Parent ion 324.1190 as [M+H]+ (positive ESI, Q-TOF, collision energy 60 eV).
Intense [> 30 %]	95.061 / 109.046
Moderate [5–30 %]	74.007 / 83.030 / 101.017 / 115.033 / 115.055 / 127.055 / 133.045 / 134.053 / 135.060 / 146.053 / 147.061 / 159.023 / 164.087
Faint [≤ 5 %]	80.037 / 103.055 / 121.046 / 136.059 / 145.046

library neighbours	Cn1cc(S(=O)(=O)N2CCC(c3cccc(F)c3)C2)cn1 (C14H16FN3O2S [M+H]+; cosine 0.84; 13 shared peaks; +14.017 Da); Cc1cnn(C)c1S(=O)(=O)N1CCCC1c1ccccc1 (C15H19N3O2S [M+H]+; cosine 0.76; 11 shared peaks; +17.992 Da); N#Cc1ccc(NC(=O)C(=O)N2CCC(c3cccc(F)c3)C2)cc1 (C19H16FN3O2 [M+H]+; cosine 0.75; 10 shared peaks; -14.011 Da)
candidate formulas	C11H18FN3O7 (-3.6 ppm), C15H18FN3O2S (+4.2 ppm), C13H22ClNO6 (-5.7 ppm); 57 CHNOPSFCl formulas within 10 ppm
formula	C15H18FN3O2S
diagnostic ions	109.046 = fluorobenzyl
groups	sulfonamide, benzene ring, pyrrolidine, imidazole, aryl fluoride
smiles	Cc1nc(S(=O)(=O)N2CCC(c3ccc(F)cc3)C2)cn1C
